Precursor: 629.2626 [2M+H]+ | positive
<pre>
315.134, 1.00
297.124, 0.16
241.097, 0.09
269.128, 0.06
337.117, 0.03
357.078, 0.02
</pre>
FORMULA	C17H18N2O4
PRECURSOR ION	C34H37N4O8+
FRAGMENTS	315.134 C17H19N2O4+, 297.124 C17H17N2O3+, 269.128 C16H17N2O2+, 241.097 C14H13N2O2+
SMILES	CC(Cc1ccc(NC(=O)c2cc(C3CC3)no2)cc1)C(=O)O
INSTRUMENT	Bruker timsTOF Pro 2
COLLISION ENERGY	20 eV
CCS	245.4
